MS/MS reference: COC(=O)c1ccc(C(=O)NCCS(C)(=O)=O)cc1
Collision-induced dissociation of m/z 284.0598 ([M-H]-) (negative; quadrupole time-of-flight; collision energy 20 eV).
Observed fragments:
#ProductMz	relative abundance
63.963	136
78.986	999
93.001	103
178.051	173
284.061	157
CCS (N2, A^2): 167.0
